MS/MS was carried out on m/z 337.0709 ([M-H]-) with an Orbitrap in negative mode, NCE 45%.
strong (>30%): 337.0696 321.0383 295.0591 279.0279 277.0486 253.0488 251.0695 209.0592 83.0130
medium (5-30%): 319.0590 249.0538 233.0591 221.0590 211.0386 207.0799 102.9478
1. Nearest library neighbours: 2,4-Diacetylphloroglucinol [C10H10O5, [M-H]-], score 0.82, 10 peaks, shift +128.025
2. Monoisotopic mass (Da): 338.0790
3. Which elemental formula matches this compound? C19H14O6
4. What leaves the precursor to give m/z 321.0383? CH4
5. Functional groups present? ketone; phenol; benzene ring
6. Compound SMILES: CC(=O)c1c(O)c(C(C)=O)c2oc(=O)cc(-c3ccccc3)c2c1O
